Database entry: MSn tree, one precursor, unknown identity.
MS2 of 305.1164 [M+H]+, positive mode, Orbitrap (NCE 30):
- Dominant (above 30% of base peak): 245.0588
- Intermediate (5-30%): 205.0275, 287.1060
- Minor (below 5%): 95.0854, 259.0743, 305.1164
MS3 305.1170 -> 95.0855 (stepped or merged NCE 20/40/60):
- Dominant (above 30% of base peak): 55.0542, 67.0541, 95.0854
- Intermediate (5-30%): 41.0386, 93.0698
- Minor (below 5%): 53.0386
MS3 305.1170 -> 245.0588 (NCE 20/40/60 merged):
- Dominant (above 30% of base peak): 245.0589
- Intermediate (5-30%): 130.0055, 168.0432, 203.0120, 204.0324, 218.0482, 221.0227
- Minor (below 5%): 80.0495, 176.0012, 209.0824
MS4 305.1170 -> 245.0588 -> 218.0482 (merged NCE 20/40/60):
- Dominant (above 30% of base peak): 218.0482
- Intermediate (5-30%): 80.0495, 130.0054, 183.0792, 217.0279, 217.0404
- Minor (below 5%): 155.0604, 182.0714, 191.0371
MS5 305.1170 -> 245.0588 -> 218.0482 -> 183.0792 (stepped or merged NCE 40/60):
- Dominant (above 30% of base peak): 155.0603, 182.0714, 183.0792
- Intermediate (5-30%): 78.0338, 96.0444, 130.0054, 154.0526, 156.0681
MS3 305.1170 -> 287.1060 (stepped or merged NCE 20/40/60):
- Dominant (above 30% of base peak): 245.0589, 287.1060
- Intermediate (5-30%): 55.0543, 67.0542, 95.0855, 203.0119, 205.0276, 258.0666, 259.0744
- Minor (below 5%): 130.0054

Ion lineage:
C15H18ClN4O+ -(C8H7ClN4O)-> C7H11+
C15H18ClN4O+ -(C3H8O)-> C12H10ClN4+ -(CHN)-> C11H9ClN3+ -(Cl)-> C11H9N3+
C15H18ClN4O+ -(H2O)-> C15H16ClN4+
{"formula": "C15H17ClN4O", "smiles": "CC(O)CC1CCCN1c1nc2cc(Cl)ccn2c1C#N", "name": "7-chloro-2-[2-(2-hydroxypropyl)pyrrolidin-1-yl]imidazo[1,2-a]pyridine-3-carbonitrile"}
